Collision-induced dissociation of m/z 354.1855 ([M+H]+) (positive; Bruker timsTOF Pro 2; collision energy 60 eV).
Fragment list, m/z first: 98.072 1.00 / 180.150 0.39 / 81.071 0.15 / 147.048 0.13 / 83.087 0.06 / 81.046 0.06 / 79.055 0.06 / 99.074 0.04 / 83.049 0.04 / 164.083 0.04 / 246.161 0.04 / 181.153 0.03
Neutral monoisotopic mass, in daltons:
353.1773
Can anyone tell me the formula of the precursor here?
C17H28N3O3S+
For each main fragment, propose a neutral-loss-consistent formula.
180.150 C10H18N3+; 147.048 C6H11O2S+; 98.072 C4H8N3+; 83.087 C6H11+; 81.071 C6H9+
The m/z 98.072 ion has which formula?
C4H8N3+
To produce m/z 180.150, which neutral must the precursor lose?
C7H10O3S
Based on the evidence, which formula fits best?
C17H27N3O3S
Double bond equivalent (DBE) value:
6
What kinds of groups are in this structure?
amide, pyrazole
Can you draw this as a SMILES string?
C(=O)(CC1CCCS(=O)(=O)C1)Nc1cc(C2CCCCC2)nn1C
